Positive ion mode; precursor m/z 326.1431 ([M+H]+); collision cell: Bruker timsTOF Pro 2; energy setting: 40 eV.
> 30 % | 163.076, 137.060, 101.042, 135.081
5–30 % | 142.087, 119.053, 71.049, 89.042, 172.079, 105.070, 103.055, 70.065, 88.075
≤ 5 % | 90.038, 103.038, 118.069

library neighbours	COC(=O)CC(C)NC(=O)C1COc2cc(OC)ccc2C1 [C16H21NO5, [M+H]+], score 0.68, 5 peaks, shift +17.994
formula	C16H23NO4S
precursor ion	C16H24NO4S+
name	N-[4-hydroxy-1-(methylsulfanyl)butan-2-yl]-7-methoxy-3,4-dihydro-2H-1-benzopyran-3-carboxamide
smiles	COc1ccc2c(c1)OCC(C(=O)NC(CCO)CSC)C2
